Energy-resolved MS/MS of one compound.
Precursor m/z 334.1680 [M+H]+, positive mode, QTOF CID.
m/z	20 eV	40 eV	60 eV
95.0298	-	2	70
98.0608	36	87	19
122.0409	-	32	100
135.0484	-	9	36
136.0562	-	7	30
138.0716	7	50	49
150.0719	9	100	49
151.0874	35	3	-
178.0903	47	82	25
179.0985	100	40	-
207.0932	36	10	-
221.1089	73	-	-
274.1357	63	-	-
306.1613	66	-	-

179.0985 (C10H12FN2+) dominates at low energy and 122.0409 (C7H5FN+) at high energy.
Give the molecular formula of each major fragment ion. 221.1089 C12H14FN2O+; 207.0932 C11H12FN2O+; 179.0985 C10H12FN2+; 178.0903 C10H11FN2+; 150.0719 C9H9FN+; 138.0716 C8H9FN+; 136.0562 C8H7FN+; 135.0484 C8H6FN+. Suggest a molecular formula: C16H20FN5O2. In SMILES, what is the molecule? COCc1cn(CC(=O)N2CCN(c3ccc(F)cc3)CC2)nn1. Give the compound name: 1-[4-(4-fluorophenyl)piperazin-1-yl]-2-[4-(methoxymethyl)-1H-1,2,3-triazol-1-yl]ethan-1-one.
